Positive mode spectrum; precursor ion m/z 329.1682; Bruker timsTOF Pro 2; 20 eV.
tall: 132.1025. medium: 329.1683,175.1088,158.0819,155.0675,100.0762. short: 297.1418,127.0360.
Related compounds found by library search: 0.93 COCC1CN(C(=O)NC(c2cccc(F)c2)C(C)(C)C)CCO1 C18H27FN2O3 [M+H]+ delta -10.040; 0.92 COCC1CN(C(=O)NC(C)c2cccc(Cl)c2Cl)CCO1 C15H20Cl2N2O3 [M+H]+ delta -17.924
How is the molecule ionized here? [M+H]+
Candidate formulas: C16H22F2N2O3 (+3.3 ppm), C12H29N2O4PS (+7.2 ppm), C14H22ClFN6 (+9.4 ppm); 43 CHNOPSFCl formulas within 10 ppm
Proposed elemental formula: C16H22F2N2O3
Main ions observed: 175.1088 C7H15N2O3+, 158.0819 C7H12NO3+, 155.0675 C9H9F2+, 132.1025 C6H14NO2+, 100.0762 C5H10NO+
Determine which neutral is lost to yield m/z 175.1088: C9H8F2
Please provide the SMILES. CCC(NC(=O)N1CCOC(COC)C1)c1ccc(F)cc1F
